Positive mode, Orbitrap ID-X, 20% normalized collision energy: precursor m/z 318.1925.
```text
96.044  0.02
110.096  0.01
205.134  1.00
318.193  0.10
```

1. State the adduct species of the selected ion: [M+H]+
2. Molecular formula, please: C16H23N5O2
3. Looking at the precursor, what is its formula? C16H24N5O2+
4. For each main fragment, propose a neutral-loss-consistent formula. 205.134 C12H17N2O+
5. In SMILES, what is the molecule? c1(COC)cn(C2CC3CCC(C2)N3Cc2coc(C)n2)nn1
